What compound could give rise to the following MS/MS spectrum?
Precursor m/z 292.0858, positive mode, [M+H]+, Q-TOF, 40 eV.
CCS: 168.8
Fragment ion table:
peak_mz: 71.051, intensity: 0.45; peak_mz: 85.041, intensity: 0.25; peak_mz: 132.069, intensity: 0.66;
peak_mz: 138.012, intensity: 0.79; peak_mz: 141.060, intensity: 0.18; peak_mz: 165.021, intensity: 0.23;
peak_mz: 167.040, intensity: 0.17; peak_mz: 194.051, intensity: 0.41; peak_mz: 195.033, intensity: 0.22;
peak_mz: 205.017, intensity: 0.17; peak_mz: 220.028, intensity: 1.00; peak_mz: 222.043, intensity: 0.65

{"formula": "C14H14ClN3O2", "smiles": "O=C(Nc1cnn(-c2ccccc2Cl)c1)C1CCCO1"}
